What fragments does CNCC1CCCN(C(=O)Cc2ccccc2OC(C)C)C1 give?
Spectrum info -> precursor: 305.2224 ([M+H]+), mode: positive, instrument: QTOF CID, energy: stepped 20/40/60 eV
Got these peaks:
[79.055,55]; [98.097,190]; [107.050,290]; [129.140,104]; [135.045,121]; [160.077,29]; [162.092,55]; [202.124,33]; [214.123,47]; [245.166,464]; [263.177,92]; [274.180,72]; [305.223,999]
